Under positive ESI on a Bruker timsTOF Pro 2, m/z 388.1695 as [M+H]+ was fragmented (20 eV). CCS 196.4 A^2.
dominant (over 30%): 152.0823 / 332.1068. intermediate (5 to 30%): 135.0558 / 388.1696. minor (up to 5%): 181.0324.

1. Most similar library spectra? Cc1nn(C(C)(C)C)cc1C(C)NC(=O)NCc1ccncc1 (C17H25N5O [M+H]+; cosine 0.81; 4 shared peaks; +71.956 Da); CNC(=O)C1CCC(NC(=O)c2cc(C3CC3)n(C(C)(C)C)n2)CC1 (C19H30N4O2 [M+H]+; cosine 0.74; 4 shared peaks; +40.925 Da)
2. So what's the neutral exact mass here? 387.1617
3. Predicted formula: C20H25N3O3S
4. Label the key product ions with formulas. 332.1068 C16H18N3O3S+, 152.0823 C7H10N3O+, 135.0558 C7H7N2O+
5. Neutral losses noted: C4H8 (butene) to 332.1068
6. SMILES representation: CC(C)(C)n1nc(C(=O)NC2CCS(=O)(=O)c3ccccc32)cc1C1CC1
